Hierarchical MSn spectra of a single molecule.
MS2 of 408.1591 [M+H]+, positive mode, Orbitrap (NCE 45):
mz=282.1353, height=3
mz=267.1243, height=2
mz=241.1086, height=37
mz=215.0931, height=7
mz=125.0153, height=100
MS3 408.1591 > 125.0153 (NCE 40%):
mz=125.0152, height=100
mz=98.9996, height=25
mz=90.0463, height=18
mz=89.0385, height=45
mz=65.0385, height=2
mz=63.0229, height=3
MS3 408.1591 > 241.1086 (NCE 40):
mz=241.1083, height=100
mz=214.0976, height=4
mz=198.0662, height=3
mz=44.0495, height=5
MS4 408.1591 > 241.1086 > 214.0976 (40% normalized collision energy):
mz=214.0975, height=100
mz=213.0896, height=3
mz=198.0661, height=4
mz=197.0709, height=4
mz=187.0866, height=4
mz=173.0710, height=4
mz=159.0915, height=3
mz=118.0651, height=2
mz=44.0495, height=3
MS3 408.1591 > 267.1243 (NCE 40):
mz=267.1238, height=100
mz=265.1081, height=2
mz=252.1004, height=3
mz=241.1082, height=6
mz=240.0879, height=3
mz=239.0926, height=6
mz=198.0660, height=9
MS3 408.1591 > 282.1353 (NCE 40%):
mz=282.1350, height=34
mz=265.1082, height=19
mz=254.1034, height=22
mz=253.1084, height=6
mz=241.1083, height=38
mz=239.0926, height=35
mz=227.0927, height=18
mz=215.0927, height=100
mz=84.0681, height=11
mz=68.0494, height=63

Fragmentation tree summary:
C22H23ClN5O+ -(C15H17N5O)-> C7H6Cl+
C22H23ClN5O+ -(C9H10ClN)-> C13H13N4O+ -(CHN)-> C12H12N3O+
C22H23ClN5O+ -(C7H8ClN)-> C15H15N4O+
C22H23ClN5O+ -(C7H7Cl)-> C15H16N5O+
FORMULA: C22H22ClN5O
SMILES: Cc1cc(C)c2c(n1)oc1c(N3CCN(Cc4ccc(Cl)cc4)CC3)ncnc12
NAME: 4-[4-(4-chlorobenzyl)-1-piperazinyl]-7,9-dimethylpyrido[3',2':4,5]furo[3,2-d]pyrimidine
